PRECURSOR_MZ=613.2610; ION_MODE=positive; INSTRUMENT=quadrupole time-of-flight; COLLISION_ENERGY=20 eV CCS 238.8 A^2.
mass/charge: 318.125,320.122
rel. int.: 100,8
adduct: [2M+Na]+
formula: C14H21N3O2S
fragments: 318.125 C14H21N3NaO2S+
